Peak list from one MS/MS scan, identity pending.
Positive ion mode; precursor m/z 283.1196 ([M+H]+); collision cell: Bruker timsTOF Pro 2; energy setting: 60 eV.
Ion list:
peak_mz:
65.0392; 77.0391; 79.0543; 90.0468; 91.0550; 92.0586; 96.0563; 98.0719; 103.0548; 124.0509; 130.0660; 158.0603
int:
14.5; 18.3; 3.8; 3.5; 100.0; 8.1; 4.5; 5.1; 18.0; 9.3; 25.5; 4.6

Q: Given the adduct [M+H]+, what is the neutral mass? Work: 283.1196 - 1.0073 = 282.1123 Da.
Entry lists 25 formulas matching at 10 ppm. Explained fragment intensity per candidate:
C12H15FN4O3 -1.8 ppm, 100%
C15H14N4O2 +2.3 ppm, 100%
C13H19N2O3P -3.6 ppm, 100%
C8H11FN10O +7.8 ppm, 100%
Parsimony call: C15H14N4O2 (+2.3 ppm, RDBE 11) beats C12H15FN4O3, which covers the fragments equally but needs more heteroatom kinds.
Top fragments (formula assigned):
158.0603 C10H8NO+, loss of C5H7N3O
130.0660 C9H8N+, loss of C6H7N3O2
124.0509 C5H6N3O+, loss of C10H9NO
98.0719 C4H8N3+, loss of C11H7NO2
96.0563 C4H6N3+, loss of C11H9NO2
91.0550 C7H7+, loss of C8H8N4O2
90.0468 C7H6+, loss of C8H9N4O2
79.0543 C6H7+, loss of C9H8N4O2
77.0391 C6H5+, loss of C9H10N4O2; phenyl
Note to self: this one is Cc1ccc(-c2cc(C(=O)Nc3cc(C)n[nH]3)on2)cc1, C15H14N4O2.
